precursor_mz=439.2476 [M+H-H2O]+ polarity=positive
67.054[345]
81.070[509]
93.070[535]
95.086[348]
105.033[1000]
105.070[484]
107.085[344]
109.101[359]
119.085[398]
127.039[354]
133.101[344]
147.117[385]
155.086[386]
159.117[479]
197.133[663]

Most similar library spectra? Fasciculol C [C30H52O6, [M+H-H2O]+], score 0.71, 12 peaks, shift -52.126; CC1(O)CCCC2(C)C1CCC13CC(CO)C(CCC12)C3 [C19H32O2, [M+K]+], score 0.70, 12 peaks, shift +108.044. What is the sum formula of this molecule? C27H36O6. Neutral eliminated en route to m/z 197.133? C12H18O5. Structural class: Lipids and lipid-like molecules > Prenol lipids > Diterpenoids. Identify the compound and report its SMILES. C12C(OC(=O)c3ccccc3)C(O)C(=C)C(CCC(C)=CCO)C1(C)CCCC2(C)C(=O)O. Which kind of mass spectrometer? Orbitrap ID-X. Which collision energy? NCE 60%.
